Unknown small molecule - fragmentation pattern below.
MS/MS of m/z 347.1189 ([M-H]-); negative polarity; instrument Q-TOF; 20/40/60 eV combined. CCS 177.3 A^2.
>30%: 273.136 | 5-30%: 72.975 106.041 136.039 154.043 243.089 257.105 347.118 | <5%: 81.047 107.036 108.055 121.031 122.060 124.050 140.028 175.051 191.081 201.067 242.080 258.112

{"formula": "C16H20N4O3S", "smiles": "COc1ccc(CNC(=O)CSc2nc(C)cc(N)n2)cc1OC"}
